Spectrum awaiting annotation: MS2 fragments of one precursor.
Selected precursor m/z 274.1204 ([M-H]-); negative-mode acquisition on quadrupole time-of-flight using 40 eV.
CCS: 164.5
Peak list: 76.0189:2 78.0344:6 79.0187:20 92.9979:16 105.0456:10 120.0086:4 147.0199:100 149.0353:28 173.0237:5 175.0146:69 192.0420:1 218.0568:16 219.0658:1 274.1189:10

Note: [M-H]- assumed; M = 274.1204 + 1.0073 = 275.1277 Da.
For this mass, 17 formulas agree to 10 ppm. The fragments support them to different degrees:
C6H19ClFN7O2 +1.4 ppm, 31%
C14H17N3O3 +2.5 ppm, 99%
C12H19F2N3S +3.3 ppm, 39%
C9H18ClN7O +5.6 ppm, 51%
C8H18N7O2P +6.2 ppm, 32%
Formula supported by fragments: C14H17N3O3, +2.5 ppm, RDBE 8.
Assign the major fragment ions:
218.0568 C10H8N3O3-, loss of C4H8
175.0146 C8H3N2O3-, loss of C6H13N
149.0353 C7H5N2O2-, loss of C7H11NO
147.0199 C7H3N2O2-, loss of C7H13NO
79.0187 C5H3O-, loss of C9H13N3O2
Explained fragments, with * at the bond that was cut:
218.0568 *C(C)NC(=O)c1c(C)oc2nc[nH]c(=O)c12
175.0146 *C(=O)c1c(C)oc2nc[nH]c(=O)c12
149.0353 *c1c(C)oc2nc[nH]c(=O)c12
147.0199 *c1c(C)oc2nc[nH]c(=O)c12
Everything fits N-(1-cyclopropylpropan-2-yl)-6-methyl-4-oxo-3H,4H-furo[2,3-d]pyrimidine-5-carboxamide, C14H17N3O3, SMILES Cc1oc2nc[nH]c(=O)c2c1C(=O)NC(C)CC1CC1.
